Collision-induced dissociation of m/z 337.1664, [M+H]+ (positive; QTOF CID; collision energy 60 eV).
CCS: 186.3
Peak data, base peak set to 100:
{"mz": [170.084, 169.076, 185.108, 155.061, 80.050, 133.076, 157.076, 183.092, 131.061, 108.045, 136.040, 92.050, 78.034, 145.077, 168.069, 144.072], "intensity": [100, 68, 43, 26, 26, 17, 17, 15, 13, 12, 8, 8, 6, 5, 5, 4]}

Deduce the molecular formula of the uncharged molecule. C19H20N4O2. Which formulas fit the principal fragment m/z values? 185.108 C12H13N2+; 170.084 C11H10N2+; 169.076 C11H9N2+; 155.061 C10H7N2+; 80.050 C5H6N+. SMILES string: Cn1ccc(C(=O)N2CCCC2c2nc3ccccc3n2C)cc1=O.
